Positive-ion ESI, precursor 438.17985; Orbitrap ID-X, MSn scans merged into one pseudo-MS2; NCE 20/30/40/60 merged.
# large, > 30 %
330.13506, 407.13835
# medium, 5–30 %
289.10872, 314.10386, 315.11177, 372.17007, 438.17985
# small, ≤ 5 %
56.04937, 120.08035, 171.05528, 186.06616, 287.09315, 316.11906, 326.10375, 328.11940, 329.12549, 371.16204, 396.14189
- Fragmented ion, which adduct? [M+H]+
- Formula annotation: C22H24ClN7O
- Which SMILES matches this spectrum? CNC(=O)c1ccccc1Nc1nc(Nc2ccc(N3CCNCC3)cc2)ncc1Cl
